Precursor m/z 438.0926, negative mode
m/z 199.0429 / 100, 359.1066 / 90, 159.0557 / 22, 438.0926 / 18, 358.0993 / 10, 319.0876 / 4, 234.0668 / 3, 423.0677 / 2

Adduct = [M-H]-
Formula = C22H18FN3O4S
Fragments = 159.0557 C9H7N2O-
Smiles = COc1ccc(S(=O)(=O)Nc2ccc(-n3c(C)nc4ccccc4c3=O)cc2)cc1F
Instrument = Orbitrap ID-X
Collision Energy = 45% (normalized)
